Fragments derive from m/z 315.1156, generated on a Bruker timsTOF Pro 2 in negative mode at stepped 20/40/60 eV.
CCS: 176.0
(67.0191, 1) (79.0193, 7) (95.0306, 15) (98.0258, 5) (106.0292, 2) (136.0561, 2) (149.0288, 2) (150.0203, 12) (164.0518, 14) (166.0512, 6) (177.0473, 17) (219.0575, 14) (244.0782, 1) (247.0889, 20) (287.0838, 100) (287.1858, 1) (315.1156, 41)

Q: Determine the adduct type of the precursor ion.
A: [M-H]-
Q: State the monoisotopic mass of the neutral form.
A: 316.1223
Q: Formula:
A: C17H17FN2O3
Q: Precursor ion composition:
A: C17H16FN2O3-
Q: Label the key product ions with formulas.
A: 287.0838 C15H12FN2O3-, 247.0889 C13H12FN2O2-, 177.0473 C9H6FN2O-, 164.0518 C9H7FNO-, 95.0306 C6H4F-
Q: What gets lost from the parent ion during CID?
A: C2H4 (ethylene) to 287.0838
Q: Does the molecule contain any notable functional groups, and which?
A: amide; benzene ring; furan; aryl fluoride
Q: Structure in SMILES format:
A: C1(NC(=O)CNC(=O)c2ccco2)(c2ccc(F)cc2)CCC1
Q: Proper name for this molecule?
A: N-[1-(4-fluorophenyl)cyclobutyl]-2-[(furan-2-yl)formamido]acetamide
